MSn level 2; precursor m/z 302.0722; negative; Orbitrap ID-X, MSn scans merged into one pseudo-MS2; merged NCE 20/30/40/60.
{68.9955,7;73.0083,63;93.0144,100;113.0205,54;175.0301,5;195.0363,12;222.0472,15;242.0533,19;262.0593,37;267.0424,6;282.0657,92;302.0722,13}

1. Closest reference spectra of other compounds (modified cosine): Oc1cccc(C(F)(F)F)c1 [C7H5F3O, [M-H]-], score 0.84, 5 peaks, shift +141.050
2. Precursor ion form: [M-H]-
3. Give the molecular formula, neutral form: C13H10F5N3
4. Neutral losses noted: FH (hydrogen fluoride) to 282.0657
5. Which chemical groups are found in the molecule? benzene ring; pyrimidine; trifluoromethyl; aryl fluoride
6. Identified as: N-[(2,6-difluorophenyl)methyl]-2-methyl-6-(trifluoromethyl)pyrimidin-4-amine
7. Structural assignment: c1(C)nc(NCc2c(F)cccc2F)cc(C(F)(F)F)n1
